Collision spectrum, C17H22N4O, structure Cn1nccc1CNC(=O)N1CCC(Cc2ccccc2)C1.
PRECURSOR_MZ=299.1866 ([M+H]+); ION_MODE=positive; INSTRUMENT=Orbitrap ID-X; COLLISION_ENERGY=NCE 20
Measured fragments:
<Mz>83.0603 138.0662 145.1012 160.1122 162.1278 188.1071 217.1339 299.1871</Mz>
<height>69 33 20 14 40 71 35 100</height>
<label>"C4H7N2+" "C6H8N3O+" "C11H13+" "C11H14N+" "C11H16N+" "C12H14NO+" "C13H17N2O+" "C17H23N4O+"</label>
